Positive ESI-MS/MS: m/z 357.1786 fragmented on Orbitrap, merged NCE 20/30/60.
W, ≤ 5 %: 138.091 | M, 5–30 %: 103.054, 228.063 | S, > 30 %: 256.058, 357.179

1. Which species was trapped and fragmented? [M+Na]+
2. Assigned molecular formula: C18H26N2O4
3. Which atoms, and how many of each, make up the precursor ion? C18H26N2NaO4+
4. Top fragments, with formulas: 256.058 C12H11NNaO4+; 228.063 C11H11NNaO3+; 138.091 C8H12NO+
5. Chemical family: Amino acids, peptides, and analogues
6. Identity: proglumide
7. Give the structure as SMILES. CCCN(CCC)C(=O)C(CCC(=O)O)NC(=O)c1ccccc1
